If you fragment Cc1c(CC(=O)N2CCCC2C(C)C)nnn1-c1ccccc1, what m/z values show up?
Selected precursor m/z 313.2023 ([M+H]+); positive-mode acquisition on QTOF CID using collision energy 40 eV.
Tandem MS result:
(144.0816,999)
(84.0811,425)
(98.0970,251)
(140.1079,250)
(95.0864,187)
(97.1017,143)
(112.1128,143)
(146.0971,130)
Collision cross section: 180.7
